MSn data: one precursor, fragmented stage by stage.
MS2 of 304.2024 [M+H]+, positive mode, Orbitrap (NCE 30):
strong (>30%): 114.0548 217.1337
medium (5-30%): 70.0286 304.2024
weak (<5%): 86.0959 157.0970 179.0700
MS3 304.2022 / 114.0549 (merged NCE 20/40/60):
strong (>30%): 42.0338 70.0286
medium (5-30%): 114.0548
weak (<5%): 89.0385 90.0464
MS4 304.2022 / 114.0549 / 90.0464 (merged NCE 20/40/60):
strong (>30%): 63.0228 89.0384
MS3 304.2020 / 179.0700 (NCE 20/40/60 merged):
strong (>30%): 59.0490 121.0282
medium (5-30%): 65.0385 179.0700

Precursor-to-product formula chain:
C17H26N3O2+, minus C12H18N2 gives C5H8NO2+
Empirical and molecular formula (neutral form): C17H25N3O2. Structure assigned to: (4-(2,4-dimethylphenyl)piperazin-1-yl)(morpholino)methanone. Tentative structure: Cc1ccc(N2CCN(C(=O)N3CCOCC3)CC2)c(C)c1.
